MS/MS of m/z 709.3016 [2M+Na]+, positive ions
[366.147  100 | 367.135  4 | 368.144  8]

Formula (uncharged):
C15H25N3O4S
Instrument:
Bruker timsTOF Pro 2
CE:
40 eV
CCS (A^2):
255.8
